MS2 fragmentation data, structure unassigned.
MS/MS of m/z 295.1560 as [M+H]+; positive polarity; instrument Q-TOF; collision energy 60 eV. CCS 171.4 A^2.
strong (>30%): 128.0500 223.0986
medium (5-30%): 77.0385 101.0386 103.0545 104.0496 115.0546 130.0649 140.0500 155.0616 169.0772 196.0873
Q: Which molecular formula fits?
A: C17H18N4O
Q: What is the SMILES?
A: OCC1CCN(c2cc(-c3ccccc3)nc3ccnn23)C1
Q: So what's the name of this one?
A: (1-{5-phenylpyrazolo[1,5-a]pyrimidin-7-yl}pyrrolidin-3-yl)methanol
